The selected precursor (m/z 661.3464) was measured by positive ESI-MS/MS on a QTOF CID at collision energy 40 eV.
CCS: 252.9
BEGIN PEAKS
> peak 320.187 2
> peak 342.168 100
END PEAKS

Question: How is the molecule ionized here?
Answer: [2M+Na]+
Question: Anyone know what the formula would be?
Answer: C18H25NO4
